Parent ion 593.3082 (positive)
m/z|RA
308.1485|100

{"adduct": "[2M+Na]+", "formula": "C15H19N5O", "fragments": "308.1485 C15H19N5NaO+", "instrument": "Bruker timsTOF Pro 2", "collision_energy": "60 eV", "ccs": "258.8"}
